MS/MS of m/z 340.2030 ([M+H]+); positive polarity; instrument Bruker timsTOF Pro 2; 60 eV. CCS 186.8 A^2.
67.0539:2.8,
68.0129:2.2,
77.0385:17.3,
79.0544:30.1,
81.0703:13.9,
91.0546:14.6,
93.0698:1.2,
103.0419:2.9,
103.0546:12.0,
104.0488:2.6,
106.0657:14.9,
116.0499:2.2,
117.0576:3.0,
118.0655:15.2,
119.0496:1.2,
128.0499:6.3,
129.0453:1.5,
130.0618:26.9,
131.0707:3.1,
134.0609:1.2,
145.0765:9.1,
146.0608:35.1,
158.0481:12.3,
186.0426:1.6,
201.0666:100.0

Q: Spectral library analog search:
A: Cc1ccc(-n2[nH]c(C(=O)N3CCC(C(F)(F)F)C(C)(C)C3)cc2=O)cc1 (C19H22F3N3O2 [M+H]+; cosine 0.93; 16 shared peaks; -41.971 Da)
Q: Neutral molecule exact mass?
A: 339.1947
Q: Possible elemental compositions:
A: C20H25N3O2 (+3.1 ppm), C14H27F2N3O4 (-3.7 ppm), C16H31ClFNO3 (-5.7 ppm); 27 CHNOPSFCl formulas within 10 ppm
Q: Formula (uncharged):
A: C20H25N3O2
Q: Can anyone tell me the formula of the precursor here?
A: C20H26N3O2+
Q: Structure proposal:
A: Cc1ccc(-n2[nH]c(C(=O)N3C(C)CC4CCCCC43)cc2=O)cc1
